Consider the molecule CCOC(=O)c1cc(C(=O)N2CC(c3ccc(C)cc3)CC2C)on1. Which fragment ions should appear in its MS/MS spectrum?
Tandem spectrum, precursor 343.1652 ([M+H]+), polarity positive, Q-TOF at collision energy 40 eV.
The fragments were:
68.014 341
105.070 999
117.070 525
131.086 561
134.097 244
144.093 455
159.117 683
168.030 329
